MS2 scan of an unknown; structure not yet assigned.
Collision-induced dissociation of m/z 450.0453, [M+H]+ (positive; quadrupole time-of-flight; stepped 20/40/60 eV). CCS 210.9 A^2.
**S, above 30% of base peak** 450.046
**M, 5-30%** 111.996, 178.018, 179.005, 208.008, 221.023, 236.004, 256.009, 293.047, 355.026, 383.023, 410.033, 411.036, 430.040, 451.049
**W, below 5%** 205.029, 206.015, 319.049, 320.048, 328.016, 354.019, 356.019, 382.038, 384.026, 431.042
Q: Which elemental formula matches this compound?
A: C18H11Cl2F2N7O
Q: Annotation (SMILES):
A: O=C(Nc1ccc(-n2cncn2)c(Cl)c1)c1cnn(-c2ncccc2Cl)c1C(F)F
